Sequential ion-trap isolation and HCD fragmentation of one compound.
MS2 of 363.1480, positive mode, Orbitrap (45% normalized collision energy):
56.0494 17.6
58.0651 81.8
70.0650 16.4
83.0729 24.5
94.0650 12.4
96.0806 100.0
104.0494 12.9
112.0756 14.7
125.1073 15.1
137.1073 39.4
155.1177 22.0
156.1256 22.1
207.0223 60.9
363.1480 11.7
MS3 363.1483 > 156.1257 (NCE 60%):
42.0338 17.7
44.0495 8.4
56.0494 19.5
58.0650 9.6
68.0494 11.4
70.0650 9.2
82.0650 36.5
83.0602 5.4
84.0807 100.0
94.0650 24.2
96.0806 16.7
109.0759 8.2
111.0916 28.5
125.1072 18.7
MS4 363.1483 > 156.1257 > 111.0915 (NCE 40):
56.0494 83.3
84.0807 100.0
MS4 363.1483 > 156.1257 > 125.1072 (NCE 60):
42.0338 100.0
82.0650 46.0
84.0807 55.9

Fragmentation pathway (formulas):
C17H23N4O3S+ -(C9H7N2O2S)-> C8H16N2O+ -(C2H5O)-> C6H11N2+
C17H23N4O3S+ -(C9H7N2O2S)-> C8H16N2O+ -(CH3O)-> C7H13N2+
Question: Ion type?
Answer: [M+H]+
Question: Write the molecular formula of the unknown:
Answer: C17H22N4O3S
Question: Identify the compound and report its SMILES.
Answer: CN1CCC2OCCN(S(=O)(=O)c3cnn(-c4ccccc4)c3)C2C1
